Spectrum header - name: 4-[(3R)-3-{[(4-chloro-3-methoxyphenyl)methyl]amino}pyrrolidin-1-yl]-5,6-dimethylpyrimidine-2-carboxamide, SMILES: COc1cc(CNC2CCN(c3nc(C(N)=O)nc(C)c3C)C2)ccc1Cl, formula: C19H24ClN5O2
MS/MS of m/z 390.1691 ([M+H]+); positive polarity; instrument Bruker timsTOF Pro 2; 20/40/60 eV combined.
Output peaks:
mz_array = { 390.170,155.027,125.016,234.136,219.125,174.103,105.034,91.055,189.115 };
intensity_array = { 100,73,9,4,4,4,3,3,3 };
annotation = ["C19H25ClN5O2+","C8H8ClO+","C7H6Cl+","C11H16N5O+","","C10H12N3+","C7H5O+","C7H7+",""]
